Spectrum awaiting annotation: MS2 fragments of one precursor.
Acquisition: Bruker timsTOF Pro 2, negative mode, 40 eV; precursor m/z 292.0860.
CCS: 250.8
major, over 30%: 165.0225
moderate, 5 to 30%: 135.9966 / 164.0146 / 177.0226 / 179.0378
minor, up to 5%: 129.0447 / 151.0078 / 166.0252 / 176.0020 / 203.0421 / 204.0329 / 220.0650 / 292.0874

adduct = [M-H]-
neutral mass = 293.0931
precursor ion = C14H15ClN3O2-
formula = C14H16ClN3O2
rdbe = 8
smiles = Cn1c(CN2CCCC2C(=O)O)nc2cc(Cl)ccc21
